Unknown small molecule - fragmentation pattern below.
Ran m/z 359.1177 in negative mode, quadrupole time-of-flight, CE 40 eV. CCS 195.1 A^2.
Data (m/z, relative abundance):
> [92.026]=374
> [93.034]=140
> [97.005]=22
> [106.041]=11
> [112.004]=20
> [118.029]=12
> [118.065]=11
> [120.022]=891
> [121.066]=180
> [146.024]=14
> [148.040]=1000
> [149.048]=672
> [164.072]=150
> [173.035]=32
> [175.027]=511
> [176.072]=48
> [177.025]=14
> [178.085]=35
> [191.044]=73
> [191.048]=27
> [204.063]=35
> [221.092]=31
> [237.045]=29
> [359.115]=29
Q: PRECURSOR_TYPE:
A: [M-H]-
Q: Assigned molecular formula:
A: C19H21ClN2O3
Q: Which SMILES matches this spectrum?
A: CCOc1ccc(C(=O)NCC(=O)NC(C)c2cccc(Cl)c2)cc1
